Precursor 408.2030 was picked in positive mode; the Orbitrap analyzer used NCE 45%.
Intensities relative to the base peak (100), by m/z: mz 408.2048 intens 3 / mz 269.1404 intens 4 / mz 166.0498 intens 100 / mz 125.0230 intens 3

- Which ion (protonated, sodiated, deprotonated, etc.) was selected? [M+H]+
- Exact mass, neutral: 407.1957
- Elemental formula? C22H25N5O3
- Assign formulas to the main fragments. 269.1404 C15H17N4O+, 166.0498 C8H8NO3+
- Does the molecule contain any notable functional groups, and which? amide, methoxy, benzene ring, pyridine, pyrrolidine, imidazole
- Proposed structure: COc1cc(=O)n(C)cc1C(=O)N1CC2CN(c3nc4ccccc4n3C)CC2C1
